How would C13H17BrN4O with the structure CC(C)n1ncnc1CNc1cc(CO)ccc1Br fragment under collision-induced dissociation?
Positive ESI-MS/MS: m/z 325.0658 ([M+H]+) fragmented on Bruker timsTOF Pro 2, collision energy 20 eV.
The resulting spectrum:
BEGIN PEAKS
{70.0405, 6} = C2H4N3+
{112.0873, 15} = C5H10N3+
{124.0875, 8} = C6H10N3+
{185.0824, 4} = C10H9N4+
{186.0905, 33}
{213.9867, 13} = C8H9BrNO+
{227.1298, 5} = C13H15N4+
{228.1375, 100} = C13H16N4+
{246.1483, 4} = C13H18N4O+
{265.0090, 22} = C10H10BrN4+
{283.0199, 2} = C10H12BrN4O+
{307.0565, 5} = C13H16BrN4+
{325.0668, 23} = C13H18BrN4O+
END PEAKS
Ion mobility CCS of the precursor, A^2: 164.8
